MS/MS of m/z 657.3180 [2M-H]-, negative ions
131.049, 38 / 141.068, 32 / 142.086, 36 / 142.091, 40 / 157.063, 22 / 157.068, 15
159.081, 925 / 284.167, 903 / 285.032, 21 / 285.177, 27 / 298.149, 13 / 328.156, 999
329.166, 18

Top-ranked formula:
C19H23NO4
Compute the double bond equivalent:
9
Elucidated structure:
CC1CN(C(=O)C2CC23CCOc2ccccc23)CC1(C)C(=O)O
Instrument:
Bruker timsTOF Pro 2
Which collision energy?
60 eV
CCS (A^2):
249.4
